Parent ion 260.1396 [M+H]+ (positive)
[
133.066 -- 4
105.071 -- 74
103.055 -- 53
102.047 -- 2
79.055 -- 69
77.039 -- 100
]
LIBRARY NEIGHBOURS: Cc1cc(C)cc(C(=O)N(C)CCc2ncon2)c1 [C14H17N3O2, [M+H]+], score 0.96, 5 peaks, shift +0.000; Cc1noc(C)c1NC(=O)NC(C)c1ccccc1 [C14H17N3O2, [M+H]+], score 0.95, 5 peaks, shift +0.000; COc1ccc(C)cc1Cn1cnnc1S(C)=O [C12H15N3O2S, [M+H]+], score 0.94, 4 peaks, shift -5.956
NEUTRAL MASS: 259.1321
CANDIDATE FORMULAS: C14H17N3O2 (+1.0 ppm), C13H22ClNO2 (-6.1 ppm), C8H19F2N3O4 (-7.9 ppm); 12 CHNOPSFCl formulas within 10 ppm
FORMULA: C14H17N3O2
FRAGMENTS: 105.071 C8H9+, 103.055 C8H7+, 77.039 C6H5+
DIAGNOSTIC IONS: 77.039 = phenyl
RDBE: 8
SMILES: Cc1cc(C)cc(C(=O)NCC(C)c2ncon2)c1
INSTRUMENT: Bruker timsTOF Pro 2
COLLISION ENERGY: 60 eV
CCS: 161.8
